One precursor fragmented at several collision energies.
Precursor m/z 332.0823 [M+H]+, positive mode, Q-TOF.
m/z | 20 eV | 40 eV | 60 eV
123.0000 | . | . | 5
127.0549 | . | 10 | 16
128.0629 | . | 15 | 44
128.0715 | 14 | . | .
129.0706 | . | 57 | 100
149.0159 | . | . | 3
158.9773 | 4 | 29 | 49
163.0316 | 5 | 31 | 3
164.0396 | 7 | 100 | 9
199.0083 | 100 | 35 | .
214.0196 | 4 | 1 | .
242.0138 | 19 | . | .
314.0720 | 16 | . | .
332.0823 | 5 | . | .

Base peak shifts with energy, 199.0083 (C10H9Cl2+) first, then 129.0706 (C10H9+) at the top of the ramp.
FRAGMENTS	314.0720 C15H18Cl2NO2+; 242.0138 C11H10Cl2NO+; 199.0083 C10H9Cl2+; 164.0396 C10H9Cl+; 163.0316 C10H8Cl+; 158.9773 C7H5Cl2+; 129.0706 C10H9+; 128.0715 C6H10NO2+
FORMULA	C15H19Cl2NO3
SMILES	CC(C)(O)C(O)C(=O)NCC1CC1c1ccc(Cl)cc1Cl
NAME	rac-N-{[(1R,2R)-2-(2,4-dichlorophenyl)cyclopropyl]methyl}-2,3-dihydroxy-3-methylbutanamide
